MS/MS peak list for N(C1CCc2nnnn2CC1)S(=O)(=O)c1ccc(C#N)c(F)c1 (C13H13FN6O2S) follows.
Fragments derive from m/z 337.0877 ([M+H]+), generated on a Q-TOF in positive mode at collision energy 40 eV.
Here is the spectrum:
dominant, >30%: 109.077, 110.084, 120.025 [C7H3FN+], 148.031, 183.987 [C7H3FNO2S+]
intermediate, 5-30%: 67.055 [C5H7+], 81.045, 82.066 [C5H8N+], 92.050, 94.066, 95.062, 100.019 [C7H2N+], 138.036, 201.014 [C7H6FN2O2S+]
minor, <5%: 65.039, 69.058 [C4H7N+], 77.039, 139.997 [C6H3FNS+], 294.071
Ion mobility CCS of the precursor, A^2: 182.1
